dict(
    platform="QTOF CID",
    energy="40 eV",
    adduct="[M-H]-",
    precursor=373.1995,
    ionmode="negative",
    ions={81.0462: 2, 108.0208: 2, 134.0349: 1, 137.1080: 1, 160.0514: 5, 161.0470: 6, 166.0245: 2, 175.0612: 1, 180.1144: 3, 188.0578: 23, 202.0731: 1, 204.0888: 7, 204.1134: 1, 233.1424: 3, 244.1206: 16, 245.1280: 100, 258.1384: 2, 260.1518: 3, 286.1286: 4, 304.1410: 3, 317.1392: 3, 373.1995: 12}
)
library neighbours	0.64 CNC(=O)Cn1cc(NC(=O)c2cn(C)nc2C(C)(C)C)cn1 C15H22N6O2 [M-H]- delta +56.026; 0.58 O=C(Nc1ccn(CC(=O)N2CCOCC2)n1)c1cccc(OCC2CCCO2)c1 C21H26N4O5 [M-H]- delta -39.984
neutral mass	374.2066
candidate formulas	C18H26N6O3 (+0.4 ppm), C13H29F3N6OS (-2.1 ppm), C12H32Cl2N8O (-2.2 ppm), C10H31ClN10OS (-6.4 ppm); 61 CHNOPSFCl formulas within 10 ppm
formula	C18H26N6O3
fragments	317.1392 C14H17N6O3-, 286.1286 C14H16N5O2-, 244.1206 C12H14N5O-, 204.0888 C9H10N5O-, 188.0578 C8H6N5O-, 161.0470 C7H5N4O-, 160.0514 C8H6N3O-
neutral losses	C4H8 (butene) to 317.1392, C4H9NO (morpholine) to 286.1286
groups	amide; morpholine; pyrazole
name	1-tert-butyl-3-methyl-N-{1-[2-(morpholin-4-yl)-2-oxoethyl]-1H-pyrazol-4-yl}-1H-pyrazole-4-carboxamide
smiles	Cc1nn(C(C)(C)C)cc1C(=O)Nc1cnn(CC(=O)N2CCOCC2)c1
